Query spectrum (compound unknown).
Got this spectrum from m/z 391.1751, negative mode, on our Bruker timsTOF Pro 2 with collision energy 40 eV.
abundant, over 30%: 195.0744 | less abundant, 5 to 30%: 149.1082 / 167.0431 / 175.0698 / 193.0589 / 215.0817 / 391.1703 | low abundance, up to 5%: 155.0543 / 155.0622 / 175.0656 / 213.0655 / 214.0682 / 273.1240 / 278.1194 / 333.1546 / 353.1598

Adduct [M-H]- -> M = 391.1751 + 1.0073 = 392.1824 Da
Elemental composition C20H23F3N4O (0.0 ppm, RDBE 10), picked from 96 formulas within 10 ppm.
Fragments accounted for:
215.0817 C10H10F3N2-, loss of C10H12N2O
213.0655 C10H8F3N2-, loss of C10H14N2O
195.0744 C10H9F2N2-, loss of C10H13FN2O
167.0431 C8H5F2N2-, loss of C12H17FN2O
149.1082 C9H13N2-, loss of C11H9F3N2O
Pieces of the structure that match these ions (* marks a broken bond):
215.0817 *C1CCc2nc(C)nc(C(F)(F)F)c2C1
213.0655 *C1CCc2nc(C)nc(C(F)(F)F)c2C1
149.1082 *Nc1cccc(N(C)C)c1C
Structure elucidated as Cc1nc2c(c(C(F)(F)F)n1)CC(C(=O)Nc1cccc(N(C)C)c1C)CC2; its formula is C20H23F3N4O.
